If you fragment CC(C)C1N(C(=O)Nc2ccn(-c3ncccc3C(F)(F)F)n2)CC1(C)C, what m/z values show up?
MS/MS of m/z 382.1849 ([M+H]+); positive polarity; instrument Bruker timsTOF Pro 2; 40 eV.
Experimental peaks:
MZ: [128.1439, 189.0577, 209.0643, 215.0370, 235.0432, 255.0498]
intensity: [2, 4, 7, 3, 100, 37]
ion: ["C8H18N+", null, null, "C10H4FN4O+", "C10H5F2N4O+", "C10H6F3N4O+"]
